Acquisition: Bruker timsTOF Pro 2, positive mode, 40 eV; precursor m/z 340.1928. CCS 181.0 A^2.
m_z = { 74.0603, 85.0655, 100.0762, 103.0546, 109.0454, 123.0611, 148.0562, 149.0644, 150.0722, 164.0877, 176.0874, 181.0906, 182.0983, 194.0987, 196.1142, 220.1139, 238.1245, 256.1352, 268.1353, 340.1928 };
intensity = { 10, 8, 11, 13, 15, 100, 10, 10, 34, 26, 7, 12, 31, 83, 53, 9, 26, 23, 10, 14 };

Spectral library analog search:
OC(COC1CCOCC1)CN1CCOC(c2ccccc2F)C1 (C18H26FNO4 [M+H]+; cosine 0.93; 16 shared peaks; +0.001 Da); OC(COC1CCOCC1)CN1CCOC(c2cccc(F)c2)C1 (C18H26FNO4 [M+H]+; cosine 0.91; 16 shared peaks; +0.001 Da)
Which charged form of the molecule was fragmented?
[M+H]+
What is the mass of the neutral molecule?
339.1846
Empirical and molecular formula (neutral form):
C18H26FNO4
Assign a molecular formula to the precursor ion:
C18H27FNO4+
Write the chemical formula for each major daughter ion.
196.1142 C11H15FNO+, 194.0987 C11H13FNO+, 123.0611 C8H8F+
What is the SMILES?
OC(COC1CCOCC1)CN1CCOC(c2ccc(F)cc2)C1
